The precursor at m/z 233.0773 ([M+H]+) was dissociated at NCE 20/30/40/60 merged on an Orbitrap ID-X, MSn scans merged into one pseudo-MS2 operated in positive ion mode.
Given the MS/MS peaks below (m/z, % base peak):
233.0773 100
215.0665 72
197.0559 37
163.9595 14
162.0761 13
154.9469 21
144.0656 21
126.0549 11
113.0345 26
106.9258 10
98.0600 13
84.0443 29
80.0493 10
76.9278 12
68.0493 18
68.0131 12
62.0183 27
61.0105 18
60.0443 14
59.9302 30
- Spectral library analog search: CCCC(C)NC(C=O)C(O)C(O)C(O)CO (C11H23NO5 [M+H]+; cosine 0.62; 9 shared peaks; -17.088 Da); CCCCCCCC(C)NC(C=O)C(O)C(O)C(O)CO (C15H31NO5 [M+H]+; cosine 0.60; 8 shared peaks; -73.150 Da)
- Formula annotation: C8H12N2O6
- Interpreted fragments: 215.0665 C8H11N2O5+, 197.0559 C8H9N2O4+, 162.0761 C6H12NO4+, 144.0656 C6H10NO3+, 113.0345 C4H5N2O2+, 84.0443 C4H6NO+, 68.0493 C4H6N+, 60.0443 C2H6NO+
- 2D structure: O=C1NC2C(O)C(O)C(O)C(CO)N2C1=O
- Which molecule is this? kifunensine
- Common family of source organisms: Streptomycetaceae
